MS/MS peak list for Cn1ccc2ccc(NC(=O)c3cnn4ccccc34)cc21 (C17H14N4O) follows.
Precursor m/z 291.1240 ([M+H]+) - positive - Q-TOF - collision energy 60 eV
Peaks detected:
**strong [over 30%]** 145.0400, 117.0452, 90.0344
**medium [5 to 30%]** 92.0503, 119.0609, 78.0343
**weak [up to 5%]** 89.0393, 118.0655
CCS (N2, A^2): 170.4
